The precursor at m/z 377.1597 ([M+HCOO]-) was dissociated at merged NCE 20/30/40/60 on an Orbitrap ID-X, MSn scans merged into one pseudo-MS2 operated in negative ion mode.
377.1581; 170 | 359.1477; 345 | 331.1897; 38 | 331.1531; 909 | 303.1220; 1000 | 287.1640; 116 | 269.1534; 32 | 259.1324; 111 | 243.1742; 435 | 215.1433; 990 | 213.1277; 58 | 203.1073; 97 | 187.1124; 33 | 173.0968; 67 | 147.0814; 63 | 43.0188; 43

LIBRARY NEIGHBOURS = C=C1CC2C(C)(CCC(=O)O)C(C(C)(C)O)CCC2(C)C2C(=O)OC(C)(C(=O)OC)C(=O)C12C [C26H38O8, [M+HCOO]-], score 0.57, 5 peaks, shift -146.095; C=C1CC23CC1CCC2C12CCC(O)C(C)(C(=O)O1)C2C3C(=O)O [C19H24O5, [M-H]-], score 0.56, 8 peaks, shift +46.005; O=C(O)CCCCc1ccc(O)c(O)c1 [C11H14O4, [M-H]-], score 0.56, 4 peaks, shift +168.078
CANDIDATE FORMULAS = C12H27ClF2N4S (+0.6 ppm), C14H24F4O4 (+1.3 ppm), C19H24O5 (-2.6 ppm); 20 CHNOPSFCl formulas within 5 ppm
FORMULA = C19H24O5
FRAGMENTS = 331.1531 C19H23O5-, 303.1220 C17H19O5-, 287.1640 C18H23O3-, 243.1742 C17H23O-, 215.1433 C15H19O-
CLASS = Prenol lipids / Diterpenoids
NP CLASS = Terpenoids > Diterpenoids
NAME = Gibberellin A61
SMILES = C=C1CC23CC1CCC2C12OC(=O)C(C)(CCC1O)C2C3C(=O)O
MAIN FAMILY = Rosaceae
